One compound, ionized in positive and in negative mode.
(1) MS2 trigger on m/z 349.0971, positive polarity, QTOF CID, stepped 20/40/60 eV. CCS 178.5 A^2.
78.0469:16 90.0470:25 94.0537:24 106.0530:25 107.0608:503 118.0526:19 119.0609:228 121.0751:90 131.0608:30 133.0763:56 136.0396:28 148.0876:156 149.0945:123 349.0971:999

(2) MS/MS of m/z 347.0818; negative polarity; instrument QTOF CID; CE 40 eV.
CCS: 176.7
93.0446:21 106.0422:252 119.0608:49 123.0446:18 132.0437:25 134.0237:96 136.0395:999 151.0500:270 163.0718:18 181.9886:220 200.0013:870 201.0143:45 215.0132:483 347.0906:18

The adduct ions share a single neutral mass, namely 348.0898 from 349.0971 as [M+H]+, 348.0891 from 347.0818 as [M-H]-.
- Chemical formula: C15H16N4O4S
- Assigned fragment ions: from the [M-H]- precursor, 215.0132 C7H7N2O4S-; 200.0013 C7H6NO4S-; 136.0395 C7H6NO2-; 134.0237 C7H4NO2-; 119.0608 C7H7N2-
- Any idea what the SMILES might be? Cc1ccc([N+](=O)[O-])cc1S(=O)(=O)N1CCC(c2cnccn2)C1
